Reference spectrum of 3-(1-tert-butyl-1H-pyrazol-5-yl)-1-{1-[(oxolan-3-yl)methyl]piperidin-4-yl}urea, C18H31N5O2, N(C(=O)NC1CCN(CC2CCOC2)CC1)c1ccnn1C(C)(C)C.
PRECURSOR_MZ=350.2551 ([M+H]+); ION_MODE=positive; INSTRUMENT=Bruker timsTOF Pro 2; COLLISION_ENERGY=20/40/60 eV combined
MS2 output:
82.0403:3% <C3H4N3+>, 84.0559:18% <C3H6N3+>, 98.0967:36% <C6H12N+>, 110.0353:48% <C4H4N3O+>, 139.0869:30% <C7H11N2O+>, 140.1189:15% <C7H14N3+>, 166.0981:4% <C8H12N3O+>, 168.1384:5% <C10H18NO+>, 185.1654:11% <C10H21N2O+>, 211.1446:75% <C11H19N2O2+>, 294.1928:10% <C14H24N5O2+>, 350.2561:100% <C18H32N5O2+>
